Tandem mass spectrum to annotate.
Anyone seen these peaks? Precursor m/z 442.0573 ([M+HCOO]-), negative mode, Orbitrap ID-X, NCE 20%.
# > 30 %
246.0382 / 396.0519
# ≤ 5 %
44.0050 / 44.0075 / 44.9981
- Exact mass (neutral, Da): 397.0596
- State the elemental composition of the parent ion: C19H15F3NO6S-
- Which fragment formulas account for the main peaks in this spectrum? 396.0519 C18H13F3NO4S-, 246.0382 C16H8NS-
- Fragment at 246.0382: C16H8NS-
- What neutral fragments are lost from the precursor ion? CH2O2 (formic acid from the adduct) to 396.0519
- Elemental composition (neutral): C18H14F3NO4S
- double_bond_equivalents: 11
- Functional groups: amide, alcohol, benzene ring, furan, thiophene, trifluoromethyl
- What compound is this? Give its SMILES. O=C(NCC(O)c1ccc(-c2cccs2)o1)c1ccc(OC(F)(F)F)cc1
